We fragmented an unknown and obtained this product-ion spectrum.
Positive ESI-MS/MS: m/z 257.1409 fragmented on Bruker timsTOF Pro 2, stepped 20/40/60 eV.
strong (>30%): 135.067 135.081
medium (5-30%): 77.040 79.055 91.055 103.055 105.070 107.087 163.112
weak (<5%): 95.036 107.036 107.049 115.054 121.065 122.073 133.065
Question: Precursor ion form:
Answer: [M+H]+
Question: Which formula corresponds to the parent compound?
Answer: C14H16N4O
Question: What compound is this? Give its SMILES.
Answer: Cc1ccc(OCCCn2cnc(C#N)n2)cc1C
